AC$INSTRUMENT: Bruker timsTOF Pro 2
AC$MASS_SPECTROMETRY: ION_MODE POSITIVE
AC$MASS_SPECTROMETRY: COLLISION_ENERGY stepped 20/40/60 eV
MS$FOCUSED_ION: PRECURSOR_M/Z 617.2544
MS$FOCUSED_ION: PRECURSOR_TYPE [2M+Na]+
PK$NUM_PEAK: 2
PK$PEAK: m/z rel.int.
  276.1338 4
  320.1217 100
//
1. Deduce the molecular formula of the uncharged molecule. C13H19N3O5
